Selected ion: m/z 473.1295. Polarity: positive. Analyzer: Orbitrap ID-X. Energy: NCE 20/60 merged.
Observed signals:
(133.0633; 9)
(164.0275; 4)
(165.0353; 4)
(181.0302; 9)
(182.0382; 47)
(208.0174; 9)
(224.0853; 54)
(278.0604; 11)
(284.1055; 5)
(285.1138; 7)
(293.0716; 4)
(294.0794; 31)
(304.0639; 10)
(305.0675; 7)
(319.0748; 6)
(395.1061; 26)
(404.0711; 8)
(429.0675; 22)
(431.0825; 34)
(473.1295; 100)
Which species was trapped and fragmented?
[M+H]+
MS2 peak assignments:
431.0825 C24H17Cl2N4+; 429.0675 C24H15Cl2N4+; 395.1061 C24H16ClN4+; 304.0639 C18H11ClN3+; 285.1138 C18H13N4+
What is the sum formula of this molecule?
C27H22Cl2N4
Which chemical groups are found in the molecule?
aniline nitrogen; benzene ring; aryl chloride
Structural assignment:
CC(C)N=c1cc2n(-c3ccc(Cl)cc3)c3ccccc3nc-2cc1Nc1ccc(Cl)cc1
What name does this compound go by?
clofazimine
